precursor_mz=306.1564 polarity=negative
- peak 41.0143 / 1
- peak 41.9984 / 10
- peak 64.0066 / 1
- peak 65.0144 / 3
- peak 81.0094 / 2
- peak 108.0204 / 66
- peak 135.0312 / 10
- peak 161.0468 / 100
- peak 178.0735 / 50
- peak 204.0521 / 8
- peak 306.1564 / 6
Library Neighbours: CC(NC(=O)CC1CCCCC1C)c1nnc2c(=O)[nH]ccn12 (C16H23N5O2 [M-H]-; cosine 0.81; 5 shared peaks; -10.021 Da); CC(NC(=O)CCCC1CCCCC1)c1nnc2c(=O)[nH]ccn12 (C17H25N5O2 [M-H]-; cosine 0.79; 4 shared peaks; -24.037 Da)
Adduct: [M-H]-
Formula: C14H21N5O3
Fragments: 178.0735 C7H8N5O-, 161.0468 C7H5N4O-, 41.9984 CNO-
Smiles: CC(C)CC(C)OC(=O)NC(C)c1nnc2c(=O)[nH]ccn12
Instrument: Orbitrap ID-X, MSn scans merged into one pseudo-MS2
Collision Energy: NCE 20/30/40/60 merged
